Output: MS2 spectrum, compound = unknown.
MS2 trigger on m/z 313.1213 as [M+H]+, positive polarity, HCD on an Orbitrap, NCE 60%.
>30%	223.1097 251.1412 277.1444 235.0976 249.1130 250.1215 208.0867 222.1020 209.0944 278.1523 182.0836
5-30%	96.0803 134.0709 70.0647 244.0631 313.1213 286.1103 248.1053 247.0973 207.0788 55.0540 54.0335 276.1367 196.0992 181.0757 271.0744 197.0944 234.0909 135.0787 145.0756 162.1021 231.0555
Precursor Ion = C17H18ClN4+
Fragments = 278.1523 C17H18N4+; 277.1444 C17H17N4+; 250.1215 C15H14N4+; 249.1130 C15H13N4+; 235.0976 C14H11N4+; 209.0944 C13H11N3+; 208.0867 C13H10N3+; 134.0709 C7H8N3+
Neutral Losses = Cl (a chlorine radical) to 278.1523; ClH (hydrogen chloride) to 277.1444
Formula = C17H17ClN4
Rdbe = 11
Groups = aniline nitrogen, benzene ring, pyrrolidine, pyrazole, pyrimidine, aryl chloride
Smiles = n1c(C)cc(N2CCCC2)n2ncc(-c3ccccc3Cl)c12
